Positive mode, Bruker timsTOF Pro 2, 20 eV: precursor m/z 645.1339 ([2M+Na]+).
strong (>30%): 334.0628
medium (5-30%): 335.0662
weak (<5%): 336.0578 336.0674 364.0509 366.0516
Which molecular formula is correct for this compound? C16H13N3O2S.
